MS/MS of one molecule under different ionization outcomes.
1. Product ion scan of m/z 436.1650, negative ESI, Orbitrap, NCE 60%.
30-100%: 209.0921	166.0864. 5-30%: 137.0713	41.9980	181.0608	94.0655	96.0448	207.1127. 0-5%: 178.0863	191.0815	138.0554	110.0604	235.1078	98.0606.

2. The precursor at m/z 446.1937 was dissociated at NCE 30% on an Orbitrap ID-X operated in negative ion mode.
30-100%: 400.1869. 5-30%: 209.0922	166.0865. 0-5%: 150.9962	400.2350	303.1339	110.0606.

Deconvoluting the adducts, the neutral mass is 401.1956 from 436.1650 as [M+Cl]-, 401.1955 from 446.1937 as [M+HCOO]-.
Q: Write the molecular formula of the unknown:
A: C21H27N3O5
Q: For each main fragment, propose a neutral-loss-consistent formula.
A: from the [M+Cl]- precursor, 138.0554 C7H8NO2-; 96.0448 C5H6NO-; 94.0655 C6H8N-; 41.9980 CNO-
Q: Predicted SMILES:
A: CCOC(=O)c1c(C)[nH]c(C(=O)N2CCCC(C(=O)NCc3ccco3)C2)c1C
Q: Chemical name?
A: ETHYL 5-(3-{[(FURAN-2-YL)METHYL]CARBAMOYL}PIPERIDINE-1-CARBONYL)-2,4-DIMETHYL-1H-PYRROLE-3-CARBOXYLATE
